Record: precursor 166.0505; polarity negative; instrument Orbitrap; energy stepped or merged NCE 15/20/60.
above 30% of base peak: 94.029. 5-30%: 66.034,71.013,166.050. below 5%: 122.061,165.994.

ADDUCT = [M-H]-
FORMULA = C8H9NO3
NAME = 2-(pyridin-3-yloxy)propanoic acid
SMILES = c1ccc(OC(C)C(=O)O)cn1
